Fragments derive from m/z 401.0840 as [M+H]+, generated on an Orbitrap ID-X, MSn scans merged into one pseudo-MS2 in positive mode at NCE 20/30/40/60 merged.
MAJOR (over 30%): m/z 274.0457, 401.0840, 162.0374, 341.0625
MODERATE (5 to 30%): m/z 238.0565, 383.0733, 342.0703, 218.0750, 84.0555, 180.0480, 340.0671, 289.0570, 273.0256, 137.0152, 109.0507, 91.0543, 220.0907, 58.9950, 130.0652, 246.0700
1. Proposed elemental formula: C19H17ClN4O2S
2. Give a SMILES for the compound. Cc1sc2c(c1C)C(c1ccc(Cl)cc1)=NC(CC(=O)O)c1nnc(C)n1-2
